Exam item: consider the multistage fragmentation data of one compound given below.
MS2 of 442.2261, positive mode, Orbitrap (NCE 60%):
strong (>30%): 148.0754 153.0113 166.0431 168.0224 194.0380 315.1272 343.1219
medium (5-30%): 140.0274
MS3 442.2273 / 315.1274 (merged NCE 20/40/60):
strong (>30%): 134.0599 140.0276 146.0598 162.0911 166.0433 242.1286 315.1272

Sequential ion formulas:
C23H32N5O2S+, minus C7H13NO gives C16H19N4OS+
- What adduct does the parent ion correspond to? [M+H]+
- Candidate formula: C23H31N5O2S
- So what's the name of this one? N-CYCLOHEXYL-2-({6-[4-(2-METHOXYPHENYL)PIPERAZIN-1-YL]PYRIMIDIN-4-YL}SULFANYL)ACETAMIDE
- Suggested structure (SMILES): COc1ccccc1N1CCN(c2cc(SCC(=O)NC3CCCCC3)ncn2)CC1
